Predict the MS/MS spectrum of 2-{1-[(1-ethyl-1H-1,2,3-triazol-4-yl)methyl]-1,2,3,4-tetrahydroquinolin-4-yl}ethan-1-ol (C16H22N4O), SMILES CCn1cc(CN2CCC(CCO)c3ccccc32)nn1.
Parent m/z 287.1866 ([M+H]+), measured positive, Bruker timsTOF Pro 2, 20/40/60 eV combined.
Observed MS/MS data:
INTENSE, > 30 %:
287.1881 [C16H23N4O+]	132.0814 [C9H10N+]	214.1236
MODERATE, 5–30 %:
177.1153 [C9H13N4+]	269.1770 [C16H21N4+]	168.0815	130.0657 [C9H8N+]	117.0578 [C8H7N+]	144.0815 [C10H10N+]
CCS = 166.4
